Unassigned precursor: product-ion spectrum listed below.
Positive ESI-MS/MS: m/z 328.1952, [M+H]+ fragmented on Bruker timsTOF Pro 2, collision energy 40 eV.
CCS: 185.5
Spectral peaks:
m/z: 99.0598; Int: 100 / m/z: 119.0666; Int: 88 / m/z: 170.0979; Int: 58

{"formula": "C15H23F2N5O", "groups": "amide; tertiary amine; piperazine", "smiles": "Cc1nc(CN2CCN(C(=O)C3CCC(F)(F)CC3)CC2)n[nH]1"}
